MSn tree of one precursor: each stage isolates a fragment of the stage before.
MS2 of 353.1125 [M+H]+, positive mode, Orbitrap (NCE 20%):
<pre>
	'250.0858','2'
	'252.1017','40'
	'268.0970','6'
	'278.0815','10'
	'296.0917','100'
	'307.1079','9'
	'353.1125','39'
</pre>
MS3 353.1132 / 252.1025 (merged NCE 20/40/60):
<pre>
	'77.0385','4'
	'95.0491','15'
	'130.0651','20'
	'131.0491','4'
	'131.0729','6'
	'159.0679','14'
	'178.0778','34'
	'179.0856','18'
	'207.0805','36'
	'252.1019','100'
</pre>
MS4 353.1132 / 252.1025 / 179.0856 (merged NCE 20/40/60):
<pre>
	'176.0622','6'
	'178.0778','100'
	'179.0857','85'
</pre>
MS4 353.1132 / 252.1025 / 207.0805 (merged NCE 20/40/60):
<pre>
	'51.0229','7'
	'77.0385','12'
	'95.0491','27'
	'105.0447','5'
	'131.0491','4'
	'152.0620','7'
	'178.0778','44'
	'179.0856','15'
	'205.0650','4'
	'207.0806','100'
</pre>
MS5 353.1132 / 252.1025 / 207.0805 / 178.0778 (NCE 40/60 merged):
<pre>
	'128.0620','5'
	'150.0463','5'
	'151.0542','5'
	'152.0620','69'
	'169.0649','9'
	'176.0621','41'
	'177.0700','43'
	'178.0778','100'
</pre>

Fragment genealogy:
C19H17N2O5+, minus C3H3NO3 gives C16H14NO2+, minus CH3NO gives C15H11O+, minus CHO gives C14H10+
Assigned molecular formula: C19H16N2O5
Putative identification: Roxadustat
In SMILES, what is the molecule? Cc1nc(C(=O)NCC(=O)O)c(O)c2ccc(Oc3ccccc3)cc12
